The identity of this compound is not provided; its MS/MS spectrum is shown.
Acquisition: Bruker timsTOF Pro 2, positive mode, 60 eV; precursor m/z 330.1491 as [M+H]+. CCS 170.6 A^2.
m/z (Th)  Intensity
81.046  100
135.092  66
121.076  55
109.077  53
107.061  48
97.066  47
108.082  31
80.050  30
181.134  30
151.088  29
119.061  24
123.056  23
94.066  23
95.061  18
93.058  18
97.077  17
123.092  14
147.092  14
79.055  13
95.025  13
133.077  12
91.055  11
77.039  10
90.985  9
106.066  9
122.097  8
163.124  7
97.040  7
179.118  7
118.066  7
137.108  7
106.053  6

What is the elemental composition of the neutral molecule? C14H23N3O4S
Resolved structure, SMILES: C1CCOC(c2ccnn2CC)C1CNS(=O)(=O)C1COC1
